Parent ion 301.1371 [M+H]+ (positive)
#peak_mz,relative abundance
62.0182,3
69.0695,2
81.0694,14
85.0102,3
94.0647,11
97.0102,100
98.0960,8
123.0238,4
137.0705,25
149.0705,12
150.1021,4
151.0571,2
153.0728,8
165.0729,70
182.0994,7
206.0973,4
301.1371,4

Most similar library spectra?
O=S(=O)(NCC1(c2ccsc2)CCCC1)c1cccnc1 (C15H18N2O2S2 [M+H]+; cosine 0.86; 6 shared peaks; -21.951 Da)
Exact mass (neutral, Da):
300.1296
Candidate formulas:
C11H19F3N2O4 (+0.4 ppm), C17H20N2OS (+0.6 ppm), C15H22FO3P (+2.5 ppm), C14H18F2N2O3 (+4.2 ppm), C11H23Cl2FN4 (+4.8 ppm); 18 CHNOPSFCl formulas within 5 ppm
Neutral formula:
C17H20N2OS
Which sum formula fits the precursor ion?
C17H21N2OS+
Sum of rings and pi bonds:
9
SMILES:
N(CC1(c2cccs2)CCCC1)C(=O)Nc1ccccc1
Instrument:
Orbitrap ID-X
CE:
NCE 30
